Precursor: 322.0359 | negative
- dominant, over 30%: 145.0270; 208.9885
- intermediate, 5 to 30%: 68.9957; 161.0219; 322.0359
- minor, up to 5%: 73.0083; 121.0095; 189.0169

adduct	[M-H]-
neutral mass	323.0439
candidate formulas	C15H11F2NO3S (+1.3 ppm), C12H12F3NO4S (-2.3 ppm), C7H15F2N3O5S2 (+3.3 ppm); 41 CHNOPSFCl formulas within 5 ppm
formula	C12H12F3NO4S
smiles	O=C(O)C1CCCN1S(=O)(=O)c1cccc(C(F)(F)F)c1
name	1-[3-(trifluoromethyl)benzenesulfonyl]pyrrolidine-2-carboxylic acid
instrument	Orbitrap ID-X, MSn scans merged into one pseudo-MS2
collision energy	NCE 20/30/40/60 merged
